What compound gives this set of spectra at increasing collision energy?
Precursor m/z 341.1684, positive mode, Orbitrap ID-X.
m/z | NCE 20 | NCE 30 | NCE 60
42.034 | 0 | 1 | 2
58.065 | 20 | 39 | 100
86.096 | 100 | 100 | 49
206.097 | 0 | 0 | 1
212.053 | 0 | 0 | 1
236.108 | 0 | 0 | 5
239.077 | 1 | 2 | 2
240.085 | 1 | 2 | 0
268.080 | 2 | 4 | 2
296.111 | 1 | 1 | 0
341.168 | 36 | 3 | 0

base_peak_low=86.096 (C5H12N+); base_peak_high=58.065 (C3H8N+)
Question: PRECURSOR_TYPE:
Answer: [M+H]+
Question: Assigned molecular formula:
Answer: C20H24N2OS
Question: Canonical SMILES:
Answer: CCC(=O)c1ccc2c(c1)N(CCCN(C)C)c1ccccc1S2
Question: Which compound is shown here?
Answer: Propionylpromazine
